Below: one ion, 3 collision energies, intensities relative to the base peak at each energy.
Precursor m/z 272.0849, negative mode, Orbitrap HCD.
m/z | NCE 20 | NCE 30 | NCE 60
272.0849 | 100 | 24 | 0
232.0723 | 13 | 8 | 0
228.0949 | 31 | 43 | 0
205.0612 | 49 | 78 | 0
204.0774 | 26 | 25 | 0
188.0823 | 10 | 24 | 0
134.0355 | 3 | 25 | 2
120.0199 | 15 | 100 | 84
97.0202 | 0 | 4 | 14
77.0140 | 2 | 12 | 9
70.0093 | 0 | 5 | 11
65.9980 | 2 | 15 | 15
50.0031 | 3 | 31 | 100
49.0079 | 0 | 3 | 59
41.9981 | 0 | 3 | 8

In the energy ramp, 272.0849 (C11H12F2N3O3-) starts as the base peak and 50.0031 (C3N-) ends as it.
Ion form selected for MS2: [M-H]-
What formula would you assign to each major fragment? 232.0723 C11H10N3O3-, 228.0949 C10H12F2N3O-, 205.0612 C10H9N2O3-, 204.0774 C10H10N3O2-, 188.0823 C10H10N3O-, 134.0355 C6H4N3O-, 120.0199 C5H2N3O-, 97.0202 C4H2FN2-
Which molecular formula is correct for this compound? C11H13F2N3O3
Structure, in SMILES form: O=C(O)C1CCCN(C(=O)c2cnn(C(F)F)c2)C1
